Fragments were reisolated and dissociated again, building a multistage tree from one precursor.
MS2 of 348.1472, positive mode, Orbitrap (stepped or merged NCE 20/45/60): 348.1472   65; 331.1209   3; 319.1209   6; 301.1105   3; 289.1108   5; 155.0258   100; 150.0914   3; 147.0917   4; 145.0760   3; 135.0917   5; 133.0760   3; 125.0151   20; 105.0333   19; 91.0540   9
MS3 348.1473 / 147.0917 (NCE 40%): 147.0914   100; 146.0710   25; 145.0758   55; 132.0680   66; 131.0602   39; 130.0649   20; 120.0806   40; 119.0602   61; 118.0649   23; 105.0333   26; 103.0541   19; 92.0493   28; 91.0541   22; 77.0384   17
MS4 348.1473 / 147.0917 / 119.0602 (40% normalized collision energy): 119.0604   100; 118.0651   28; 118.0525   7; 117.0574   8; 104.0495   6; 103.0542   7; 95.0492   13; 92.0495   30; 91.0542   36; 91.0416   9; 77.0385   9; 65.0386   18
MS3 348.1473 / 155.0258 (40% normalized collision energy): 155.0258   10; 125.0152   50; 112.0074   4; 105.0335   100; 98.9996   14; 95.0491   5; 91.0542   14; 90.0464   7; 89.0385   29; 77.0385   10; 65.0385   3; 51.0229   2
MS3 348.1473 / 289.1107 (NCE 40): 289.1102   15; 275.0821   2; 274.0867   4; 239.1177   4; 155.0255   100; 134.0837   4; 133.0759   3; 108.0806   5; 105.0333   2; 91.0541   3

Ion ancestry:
C18H23ClN3O2+, minus C9H12ClNO2 gives C9H11N2+, minus C2H4 gives C7H7N2+
C18H23ClN3O2+, minus C10H15N3O gives C8H8ClO+
C18H23ClN3O2+, minus C2H5NO gives C16H18ClN2O+
Adduct: [M+H]+
Formula: C18H22ClN3O2
Smiles: COc1cccc(Cn2cnc3c2CCNC32CCOCC2)c1Cl
